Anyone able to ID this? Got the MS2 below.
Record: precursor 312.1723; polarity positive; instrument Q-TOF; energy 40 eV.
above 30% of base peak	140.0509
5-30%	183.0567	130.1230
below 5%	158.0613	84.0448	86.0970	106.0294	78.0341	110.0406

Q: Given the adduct [M+H]+, what is the neutral mass? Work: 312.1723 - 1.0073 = 311.1650 Da.
Tolerance 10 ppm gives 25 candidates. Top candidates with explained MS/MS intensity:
C15H22FN3O3 +1.6 ppm, 100%
C18H21N3O2 +5.3 ppm, 99%
C23H21N -7.6 ppm, 71%
Fragment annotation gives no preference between C15H22FN3O3 and C18H21N3O2; C15H22FN3O3 is the formula (+1.6 ppm, RDBE 6).
Going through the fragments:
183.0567 C8H8FN2O2+, loss of C7H15NO
140.0509 C7H7FNO+, loss of C8H16N2O2
130.1230 C7H16NO+, loss of C8H7FN2O2
Observed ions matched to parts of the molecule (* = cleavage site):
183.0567 *C(=O)NCc1nccc(OC)c1F
140.0509 *Cc1nccc(OC)c1F
130.1230 *N1CCCOC(CC)C1
Everything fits CCC1CN(C(=O)NCc2nccc(OC)c2F)CCCO1, a C15H22FN3O3 molecule.
